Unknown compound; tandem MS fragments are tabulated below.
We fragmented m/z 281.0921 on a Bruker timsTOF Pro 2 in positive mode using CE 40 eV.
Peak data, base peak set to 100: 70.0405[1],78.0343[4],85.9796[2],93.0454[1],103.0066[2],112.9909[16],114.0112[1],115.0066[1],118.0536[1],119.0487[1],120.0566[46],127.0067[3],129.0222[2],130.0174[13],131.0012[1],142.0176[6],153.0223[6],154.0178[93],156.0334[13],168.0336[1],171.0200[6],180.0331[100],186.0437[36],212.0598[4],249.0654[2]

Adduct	[M+H]+
Formula	C11H13ClN6O
Name	5-chloro-2-[(2S,4R)-4-methoxy-2-(1H-1,2,4-triazol-5-yl)pyrrolidin-1-yl]pyrimidine
Smiles	Clc1cnc(N2CC(OC)CC2c2ncn[nH]2)nc1
